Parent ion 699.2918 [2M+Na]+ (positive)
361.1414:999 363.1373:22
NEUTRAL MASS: 338.1510
FORMULA: C16H23ClN4O2
INSTRUMENT: Bruker timsTOF Pro 2
COLLISION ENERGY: 40 eV
CCS: 273.0
